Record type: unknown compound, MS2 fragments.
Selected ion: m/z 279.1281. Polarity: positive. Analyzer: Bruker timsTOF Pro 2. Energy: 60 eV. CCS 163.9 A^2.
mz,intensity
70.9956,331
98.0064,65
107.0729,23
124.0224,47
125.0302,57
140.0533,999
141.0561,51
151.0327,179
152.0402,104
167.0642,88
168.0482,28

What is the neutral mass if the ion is [M+H]+? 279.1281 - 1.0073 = 278.1208 Da.
Mass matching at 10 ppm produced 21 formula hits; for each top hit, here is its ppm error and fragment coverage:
C10H19FN4O2S -1.6 ppm, 91%
C13H18N4OS +2.5 ppm, 100%
C11H23N2O2PS -3.5 ppm, 88%
C10H16F2N4O3 +6.4 ppm, 78%
C10H22N4OS2 -9.6 ppm, 75%
In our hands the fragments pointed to C13H18N4OS: +2.5 ppm, RDBE 7.
Peak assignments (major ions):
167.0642 C8H11N2S+, loss of C5H8N2O
152.0402 C7H8N2S+, loss of C6H11N2O
151.0327 C7H7N2S+, loss of C6H12N2O
140.0533 C7H10NS+, loss of C6H9N3O
98.0064 C4H4NS+, loss of C9H15N3O
Substructures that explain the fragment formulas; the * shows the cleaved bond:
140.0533 *Cc1csc(C(C)C)n1
98.0064 *Cc1csc(*)n1
Everything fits CC(C)c1nc(CC(=O)NCCn2ccnc2)cs1, a C13H18N4OS molecule.
